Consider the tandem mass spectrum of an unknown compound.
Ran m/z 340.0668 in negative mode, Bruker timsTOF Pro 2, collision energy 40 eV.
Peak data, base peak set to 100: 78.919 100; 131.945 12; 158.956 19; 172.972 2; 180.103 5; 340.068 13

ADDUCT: [M-H]-
NEUTRAL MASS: 341.0739
FORMULA: C14H20BrN3O2
GROUPS: carboxylic acid; tertiary amine; pyrrolidine; pyrazole; aryl bromide
SMILES: Cn1ncc(Br)c1CN1CC2CCCCC2C1C(=O)O
